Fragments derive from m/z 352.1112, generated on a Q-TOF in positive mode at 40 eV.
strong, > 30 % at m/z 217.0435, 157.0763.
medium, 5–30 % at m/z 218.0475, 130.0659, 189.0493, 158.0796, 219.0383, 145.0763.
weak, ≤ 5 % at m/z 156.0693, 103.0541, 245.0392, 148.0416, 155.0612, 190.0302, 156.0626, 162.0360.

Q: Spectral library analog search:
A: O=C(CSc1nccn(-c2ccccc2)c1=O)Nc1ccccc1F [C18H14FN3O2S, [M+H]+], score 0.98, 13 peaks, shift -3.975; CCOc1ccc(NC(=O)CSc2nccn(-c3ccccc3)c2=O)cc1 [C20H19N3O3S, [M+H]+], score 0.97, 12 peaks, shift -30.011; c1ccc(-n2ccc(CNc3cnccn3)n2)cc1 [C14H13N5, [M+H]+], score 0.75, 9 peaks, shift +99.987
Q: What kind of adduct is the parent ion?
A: [M+H]+
Q: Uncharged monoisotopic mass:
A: 351.1041
Q: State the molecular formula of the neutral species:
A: C19H17N3O2S
Q: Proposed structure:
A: Cc1cccc(NC(=O)CSc2nccn(-c3ccccc3)c2=O)c1
